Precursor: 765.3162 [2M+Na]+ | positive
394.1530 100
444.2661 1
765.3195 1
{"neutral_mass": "371.1627", "formula": "C15H25N5O4S", "instrument": "Bruker timsTOF Pro 2", "collision_energy": "20 eV", "ccs": "267.3"}
